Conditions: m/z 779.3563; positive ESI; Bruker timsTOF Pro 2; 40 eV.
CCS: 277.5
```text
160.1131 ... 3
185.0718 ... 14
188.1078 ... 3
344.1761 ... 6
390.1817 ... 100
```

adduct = [2M+H]+
neutral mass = 389.1739
formula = C23H23N3O3
rdbe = 14
groups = carboxylic acid, amide, benzene ring, piperidine, pyrazole
smiles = Cc1ccccc1-n1cc(C(=O)N2CCC(C(=O)O)(c3ccccc3)CC2)cn1
